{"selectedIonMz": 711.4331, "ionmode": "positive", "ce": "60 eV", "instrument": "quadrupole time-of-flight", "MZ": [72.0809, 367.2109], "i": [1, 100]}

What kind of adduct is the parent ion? [2M+Na]+
Monoisotopic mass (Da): 344.2212
Write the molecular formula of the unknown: C19H28N4O2
Major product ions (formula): 367.2109 C19H28N4NaO2+
Elucidated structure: COC1CC(C(=O)N(CCN(C)C)Cc2cccc(C#N)c2)N(C)C1
